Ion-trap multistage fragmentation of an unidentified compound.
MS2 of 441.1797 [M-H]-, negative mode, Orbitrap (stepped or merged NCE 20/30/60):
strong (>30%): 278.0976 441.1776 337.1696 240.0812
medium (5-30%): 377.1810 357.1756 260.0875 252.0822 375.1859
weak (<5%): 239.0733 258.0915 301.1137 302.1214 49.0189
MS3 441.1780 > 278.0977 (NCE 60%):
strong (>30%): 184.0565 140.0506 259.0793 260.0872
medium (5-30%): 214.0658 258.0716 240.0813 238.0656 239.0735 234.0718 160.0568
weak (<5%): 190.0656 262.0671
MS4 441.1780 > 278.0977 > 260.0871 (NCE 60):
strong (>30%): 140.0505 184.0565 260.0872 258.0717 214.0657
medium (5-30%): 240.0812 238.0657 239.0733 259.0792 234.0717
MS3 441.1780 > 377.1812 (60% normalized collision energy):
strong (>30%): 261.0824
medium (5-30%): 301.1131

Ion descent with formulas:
C25H24F3N2O2- -(CHFO2)-> C24H23F2N2-
Which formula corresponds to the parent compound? C25H25F3N2O2
Chemical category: Alkaloids and derivatives > Harmala alkaloids
What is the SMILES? c1(C=CC(=O)O)cc(F)c(C2c3[nH]c4ccccc4c3CC(C)N2CC(C)(C)F)c(F)c1
